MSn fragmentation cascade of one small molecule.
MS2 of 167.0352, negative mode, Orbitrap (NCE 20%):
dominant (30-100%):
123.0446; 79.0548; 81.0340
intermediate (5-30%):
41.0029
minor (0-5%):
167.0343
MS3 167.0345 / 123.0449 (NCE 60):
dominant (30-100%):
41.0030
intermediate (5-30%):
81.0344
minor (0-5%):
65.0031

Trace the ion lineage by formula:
C8H7O4-, minus CO2 gives C7H7O2-
Adduct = [M-H]-
Formula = C8H8O4
Smiles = Cc1cc(=O)oc(C)c1C(=O)O
